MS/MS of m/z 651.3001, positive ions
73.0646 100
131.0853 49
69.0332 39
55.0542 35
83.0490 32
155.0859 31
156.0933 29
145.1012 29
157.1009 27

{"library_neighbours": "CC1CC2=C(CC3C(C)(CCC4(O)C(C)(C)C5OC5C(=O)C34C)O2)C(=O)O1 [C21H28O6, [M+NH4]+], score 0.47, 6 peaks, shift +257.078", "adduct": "[M+H]+", "neutral_mass": "650.2938", "formula": "C33H46O13", "precursor_ion": "C33H47O13+", "class": "Carboxylic acids and derivatives / Pentacarboxylic acids and derivatives", "np_class": "Terpenoids; Diterpenoids; Colensane and Clerodane diterpenoids", "smiles": "CCC(C)(OC(C)=O)C(=O)OC1C(OC(C)=O)CC2C(C)(C3CC4C=COC4O3)C(C)CC(OC(C)=O)C2(COC(C)=O)C12CO2", "name": "Clerodendrin b acetate", "reported_from": "Volkameria inermis", "instrument": "Orbitrap ID-X", "collision_energy": "NCE 60%"}
